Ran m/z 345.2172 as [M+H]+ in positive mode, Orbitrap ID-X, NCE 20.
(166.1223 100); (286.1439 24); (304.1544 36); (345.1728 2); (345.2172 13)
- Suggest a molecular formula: C20H28N2O3
- Major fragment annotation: 286.1439 C17H20NO3+, 166.1223 C10H16NO+
- Name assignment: 4-[(1-CYCLOPROPANECARBONYLPIPERIDIN-3-YL)METHOXY]-N-(PROPAN-2-YL)BENZAMIDE
- Annotation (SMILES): CC(C)NC(=O)c1ccc(OCC2CCCN(C(=O)C3CC3)C2)cc1
